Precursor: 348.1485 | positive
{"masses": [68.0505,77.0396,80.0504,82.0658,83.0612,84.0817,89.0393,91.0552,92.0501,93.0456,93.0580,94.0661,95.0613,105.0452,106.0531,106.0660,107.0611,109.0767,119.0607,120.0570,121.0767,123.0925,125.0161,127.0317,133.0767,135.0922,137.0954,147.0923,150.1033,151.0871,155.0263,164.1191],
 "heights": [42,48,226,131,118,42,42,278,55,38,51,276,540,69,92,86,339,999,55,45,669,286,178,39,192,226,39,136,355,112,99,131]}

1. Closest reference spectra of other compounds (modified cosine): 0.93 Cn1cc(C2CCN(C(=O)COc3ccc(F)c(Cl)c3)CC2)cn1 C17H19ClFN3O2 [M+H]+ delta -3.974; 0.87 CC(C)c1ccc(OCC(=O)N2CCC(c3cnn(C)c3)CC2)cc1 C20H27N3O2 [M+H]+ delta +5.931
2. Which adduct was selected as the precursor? [M+H]+
3. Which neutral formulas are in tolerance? C10H24Cl2FN7O (+2.5 ppm), C18H22ClN3O2 (+3.4 ppm), C13H23Cl2N7 (+5.8 ppm), C8H26ClN9S2 (-8.3 ppm), C11H18F5N5O2 (+9.1 ppm); 65 CHNOPSFCl formulas within 10 ppm
4. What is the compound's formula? C18H22ClN3O2
5. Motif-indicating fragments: 125.0161 = chlorobenzyl
6. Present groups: amide; benzene ring; piperidine; pyrazole; aryl chloride
7. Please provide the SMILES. O(CC(=O)N1CCC(c2cnn(C)c2)CC1)c1cc(C)ccc1Cl
8. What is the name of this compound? 2-(2-chloro-5-methylphenoxy)-1-[4-(1-methyl-1H-pyrazol-4-yl)piperidin-1-yl]ethan-1-one
9. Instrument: Bruker timsTOF Pro 2
10. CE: 60 eV
11. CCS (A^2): 188.4
